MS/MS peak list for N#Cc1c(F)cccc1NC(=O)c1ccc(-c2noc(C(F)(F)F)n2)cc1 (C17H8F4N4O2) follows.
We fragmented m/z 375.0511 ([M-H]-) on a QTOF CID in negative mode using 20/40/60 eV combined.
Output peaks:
375.052 <999>, 277.054 <218>, 234.047 <32>, 161.016 <192>, 141.010 <32>, 136.997 <400>, 116.039 <89>
Ion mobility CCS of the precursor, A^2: 181.8
